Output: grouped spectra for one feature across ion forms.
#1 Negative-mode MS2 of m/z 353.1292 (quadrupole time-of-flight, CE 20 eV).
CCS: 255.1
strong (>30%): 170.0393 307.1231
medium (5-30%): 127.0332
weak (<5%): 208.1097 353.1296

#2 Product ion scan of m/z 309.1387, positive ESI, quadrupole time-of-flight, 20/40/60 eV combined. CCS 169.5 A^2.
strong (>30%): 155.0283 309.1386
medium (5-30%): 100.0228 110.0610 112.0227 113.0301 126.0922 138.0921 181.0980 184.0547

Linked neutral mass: 308.1310 from 353.1292 as [M+HCOO]-; 308.1314 from 309.1387 as [M+H]+
- Which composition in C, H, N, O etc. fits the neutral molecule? C14H20N4O2S
- Formula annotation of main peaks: from the [M+H]+ precursor, 155.0283 C6H7N2OS+, 126.0922 C7H12NO+, 113.0301 C5H7NS+, 112.0227 C5H6NS+, 100.0228 C4H6NS+
- Identify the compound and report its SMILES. N(Cc1scnc1C)C(=O)NCc1c(CC)noc1CC
- Title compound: 3-[(3,5-diethyl-1,2-oxazol-4-yl)methyl]-1-[(4-methyl-1,3-thiazol-5-yl)methyl]urea
